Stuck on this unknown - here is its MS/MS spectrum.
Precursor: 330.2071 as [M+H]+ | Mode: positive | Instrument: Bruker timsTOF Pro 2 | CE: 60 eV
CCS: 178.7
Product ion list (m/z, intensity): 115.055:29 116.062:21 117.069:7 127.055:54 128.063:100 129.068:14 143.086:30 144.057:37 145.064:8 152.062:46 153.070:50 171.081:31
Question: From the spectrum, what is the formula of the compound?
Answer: C20H27NO3
Question: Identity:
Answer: N-(3-ethyl-1-hydroxypentan-3-yl)-2-(naphthalen-1-yloxy)propanamide
Question: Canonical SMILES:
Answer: CCC(CC)(CCO)NC(=O)C(C)Oc1cccc2ccccc12
